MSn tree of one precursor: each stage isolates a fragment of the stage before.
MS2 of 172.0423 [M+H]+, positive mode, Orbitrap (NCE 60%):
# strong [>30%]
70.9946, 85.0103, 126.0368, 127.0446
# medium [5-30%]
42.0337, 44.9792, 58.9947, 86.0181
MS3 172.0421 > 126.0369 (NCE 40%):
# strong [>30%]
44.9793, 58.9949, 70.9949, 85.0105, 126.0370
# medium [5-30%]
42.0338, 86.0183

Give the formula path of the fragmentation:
C7H10NO2S+ -(CH2O2)-> C6H8NS+
1. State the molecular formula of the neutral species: C7H9NO2S
2. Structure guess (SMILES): Cc1nc(C)c(CC(=O)O)s1
